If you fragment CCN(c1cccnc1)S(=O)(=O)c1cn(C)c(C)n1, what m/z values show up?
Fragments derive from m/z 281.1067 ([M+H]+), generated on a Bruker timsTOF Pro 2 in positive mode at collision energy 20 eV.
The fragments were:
mz:97.077 int:302
mz:107.061 int:131
mz:121.077 int:190
mz:122.084 int:222
mz:159.023 int:412
mz:161.020 int:25
mz:217.145 int:102
mz:281.107 int:999
